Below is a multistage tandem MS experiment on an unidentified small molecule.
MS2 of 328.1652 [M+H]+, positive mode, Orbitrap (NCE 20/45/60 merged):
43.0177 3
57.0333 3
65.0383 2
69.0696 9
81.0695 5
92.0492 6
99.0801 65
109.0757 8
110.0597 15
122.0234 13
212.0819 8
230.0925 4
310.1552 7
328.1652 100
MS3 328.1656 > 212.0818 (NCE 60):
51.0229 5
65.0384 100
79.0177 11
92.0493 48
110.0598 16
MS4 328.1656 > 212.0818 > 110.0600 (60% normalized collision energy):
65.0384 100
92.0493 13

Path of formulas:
C18H22N3O3+ -(C6H12O2)-> C12H10N3O+ -(C6H2N2)-> C6H8NO+
formula: C18H21N3O3
smiles: Cc1cccc(NC(=O)c2ccc(OCC3CCOCC3)nc2)n1
